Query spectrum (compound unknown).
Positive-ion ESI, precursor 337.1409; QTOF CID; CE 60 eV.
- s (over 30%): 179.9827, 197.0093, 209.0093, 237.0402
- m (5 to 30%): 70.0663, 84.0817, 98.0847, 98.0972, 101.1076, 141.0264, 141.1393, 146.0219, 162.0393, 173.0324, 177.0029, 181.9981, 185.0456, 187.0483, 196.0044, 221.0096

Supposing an [M+H]+ ion, M works out to 337.1409 - 1.0073 = 336.1336 Da.
Even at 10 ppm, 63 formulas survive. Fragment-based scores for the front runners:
C14H20ClF3N4 +2.3 ppm, 88%
C12H17ClN10 +3.0 ppm, 73%
C12H16F4N6O +4.3 ppm, 82%
C14H22F2N2O3S +5.1 ppm, 72%
Second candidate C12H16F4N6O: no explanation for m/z 179.9827. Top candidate C14H20ClF3N4: C6H2ClF3N+.
Looks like C14H20ClF3N4 is the answer: fragments fit, +2.3 ppm, RDBE 5.
MS2 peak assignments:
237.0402 C9H9ClF3N2+, loss of C5H12N2
221.0096 C8H5ClF3N2+, loss of C6H16N2
209.0093 C7H5ClF3N2+, loss of C7H16N2
197.0093 C6H5ClF3N2+, loss of C8H16N2
179.9827 C6H2ClF3N+, loss of C8H19N3
Rough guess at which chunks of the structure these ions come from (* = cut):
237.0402 *C(C)CNc1ncc(C(F)(F)F)cc1Cl
221.0096 *C(*)CNc1ncc(C(F)(F)F)cc1Cl
209.0093 *CNc1ncc(C(F)(F)F)cc1Cl
197.0093 *Nc1ncc(C(F)(F)F)cc1Cl
Taken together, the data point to 3-chloro-N-[2-(4-methylpiperazin-1-yl)propyl]-5-(trifluoromethyl)pyridin-2-amine (C14H20ClF3N4; CC(CNc1ncc(C(F)(F)F)cc1Cl)N1CCN(C)CC1).
